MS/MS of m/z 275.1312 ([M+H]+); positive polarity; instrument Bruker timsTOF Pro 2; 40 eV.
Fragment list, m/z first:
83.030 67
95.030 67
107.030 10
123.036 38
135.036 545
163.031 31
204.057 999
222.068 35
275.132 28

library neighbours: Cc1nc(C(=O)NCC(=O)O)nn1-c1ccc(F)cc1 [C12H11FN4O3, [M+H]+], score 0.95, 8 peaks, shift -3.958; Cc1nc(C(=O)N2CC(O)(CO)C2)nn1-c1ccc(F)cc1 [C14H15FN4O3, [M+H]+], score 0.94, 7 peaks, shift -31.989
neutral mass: 274.1230
formula: C14H15FN4O
smiles: Cc1nc(C(=O)N2CCCC2)nn1-c1ccc(F)cc1
